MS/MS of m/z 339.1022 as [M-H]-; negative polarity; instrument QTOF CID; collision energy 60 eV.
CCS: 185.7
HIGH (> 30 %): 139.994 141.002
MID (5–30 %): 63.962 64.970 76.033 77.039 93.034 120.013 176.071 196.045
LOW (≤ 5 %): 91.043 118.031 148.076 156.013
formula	C15H20N2O5S
precursor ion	C15H19N2O5S-
smiles	c1(C(=O)NC(C)(C)CC(=O)O)ccc(S(=O)(=O)NC2CC2)cc1
